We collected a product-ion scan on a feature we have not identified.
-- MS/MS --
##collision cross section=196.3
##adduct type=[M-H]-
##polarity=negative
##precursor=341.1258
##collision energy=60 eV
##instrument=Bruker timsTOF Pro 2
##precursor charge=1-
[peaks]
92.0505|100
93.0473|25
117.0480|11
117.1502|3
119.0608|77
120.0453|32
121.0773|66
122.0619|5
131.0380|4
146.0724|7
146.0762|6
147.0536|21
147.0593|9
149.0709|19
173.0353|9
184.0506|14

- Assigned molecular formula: C17H18N4O4
- SMILES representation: O=C(O)CNC(=O)c1ccc(NC(=O)c2cnn3c2CCCC3)cc1
